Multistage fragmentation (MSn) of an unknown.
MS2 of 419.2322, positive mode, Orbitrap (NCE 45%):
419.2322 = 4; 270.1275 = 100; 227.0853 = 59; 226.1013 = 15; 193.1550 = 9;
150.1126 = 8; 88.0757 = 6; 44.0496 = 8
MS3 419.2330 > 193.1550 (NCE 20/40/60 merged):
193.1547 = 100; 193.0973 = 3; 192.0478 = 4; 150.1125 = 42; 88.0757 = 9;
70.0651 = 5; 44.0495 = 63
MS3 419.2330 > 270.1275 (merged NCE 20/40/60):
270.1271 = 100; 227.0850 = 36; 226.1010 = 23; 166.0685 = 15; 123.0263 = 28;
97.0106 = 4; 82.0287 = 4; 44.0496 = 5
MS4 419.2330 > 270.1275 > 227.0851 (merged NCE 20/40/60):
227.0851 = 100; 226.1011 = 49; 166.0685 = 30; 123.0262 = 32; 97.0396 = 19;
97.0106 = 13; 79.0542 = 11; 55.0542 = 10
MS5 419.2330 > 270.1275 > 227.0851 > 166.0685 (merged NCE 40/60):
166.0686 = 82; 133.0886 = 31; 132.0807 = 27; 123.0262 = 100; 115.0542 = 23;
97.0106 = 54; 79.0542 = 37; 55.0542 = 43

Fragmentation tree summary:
C18H35N4O5S+ -(C10H14N2O2S)-> C8H21N2O3+
C18H35N4O5S+ -(C6H15NO3)-> C12H20N3O2S+ -(C2H5N)-> C10H15N2O2S+ -(CH3NO2)-> C9H12NS+
Question: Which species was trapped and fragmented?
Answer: [M+H]+
Question: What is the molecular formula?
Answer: C18H34N4O5S
Question: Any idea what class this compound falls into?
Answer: Organoheterocyclic compounds > Biotin and derivatives
Question: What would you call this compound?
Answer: Biotin-PEG3-Amine
Question: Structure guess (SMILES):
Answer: NCCOCCOCCOCCNC(=O)CCCCC1SCC2NC(=O)NC21
